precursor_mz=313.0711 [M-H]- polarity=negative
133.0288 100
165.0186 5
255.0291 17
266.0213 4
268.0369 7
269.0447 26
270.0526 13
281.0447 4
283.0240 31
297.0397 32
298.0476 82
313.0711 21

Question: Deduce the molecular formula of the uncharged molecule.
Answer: C17H14O6
Question: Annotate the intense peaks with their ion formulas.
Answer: 298.0476 C16H10O6-, 297.0397 C16H9O6-, 283.0240 C15H7O6-, 270.0526 C15H10O5-, 269.0447 C15H9O5-, 268.0369 C15H8O5-, 266.0213 C15H6O5-, 255.0291 C14H7O5-
Question: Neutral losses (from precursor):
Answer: CH3 (a methyl radical) to 298.0476
Question: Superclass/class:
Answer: Phenylpropanoids and polyketides / Flavonoids
Question: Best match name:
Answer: 5,7-Dimethoxyluteolin
Question: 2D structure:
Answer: COc1cc(OC)c2c(=O)cc(-c3ccc(O)c(O)c3)oc2c1
Question: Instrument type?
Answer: Orbitrap ID-X
Question: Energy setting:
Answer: NCE 45%
